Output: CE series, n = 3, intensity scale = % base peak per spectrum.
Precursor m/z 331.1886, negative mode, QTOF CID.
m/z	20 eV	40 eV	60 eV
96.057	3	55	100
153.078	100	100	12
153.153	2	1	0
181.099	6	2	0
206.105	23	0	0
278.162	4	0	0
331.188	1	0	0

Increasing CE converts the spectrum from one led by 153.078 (C6H9N4O-) to one led by 96.057 (C4H6N3-).
{"adduct": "[M-H]-", "fragments": "206.105 C9H12N5O-; 153.078 C6H9N4O-; 96.057 C4H6N3-", "formula": "C16H24N6O2", "smiles": "Cc1cc(NC(=O)CNC(=O)NC2CCCCC2)n(CCC#N)n1"}
